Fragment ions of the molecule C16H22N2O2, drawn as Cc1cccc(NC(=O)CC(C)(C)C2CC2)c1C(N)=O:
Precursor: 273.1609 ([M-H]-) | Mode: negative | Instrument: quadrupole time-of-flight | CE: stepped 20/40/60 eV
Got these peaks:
- DOMINANT (30-100%): 131.061 [C8H7N2-] 149.072 [C8H9N2O-] 255.150 [C16H19N2O-] 273.161 [C16H21N2O2-]
- INTERMEDIATE (5-30%): 106.065 [C7H8N-]
- MINOR (0-5%): 171.057 [C10H7N2O-]
